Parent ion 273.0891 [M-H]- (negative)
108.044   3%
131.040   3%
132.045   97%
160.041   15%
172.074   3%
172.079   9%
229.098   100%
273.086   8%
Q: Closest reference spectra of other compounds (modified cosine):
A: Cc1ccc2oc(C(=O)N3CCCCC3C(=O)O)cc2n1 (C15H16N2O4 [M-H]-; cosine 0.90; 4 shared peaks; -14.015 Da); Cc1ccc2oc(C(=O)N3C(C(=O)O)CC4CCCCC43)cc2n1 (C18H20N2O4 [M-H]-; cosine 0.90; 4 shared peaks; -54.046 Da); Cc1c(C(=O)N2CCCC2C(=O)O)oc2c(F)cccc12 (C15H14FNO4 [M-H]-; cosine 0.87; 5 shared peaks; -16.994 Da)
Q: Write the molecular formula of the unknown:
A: C14H14N2O4
Q: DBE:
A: 9
Q: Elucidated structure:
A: Cc1ccc2oc(C(=O)N3CCCC3C(=O)O)cc2n1
Q: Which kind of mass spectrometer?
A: Bruker timsTOF Pro 2
Q: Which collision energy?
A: 20/40/60 eV combined
Q: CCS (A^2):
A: 175.6
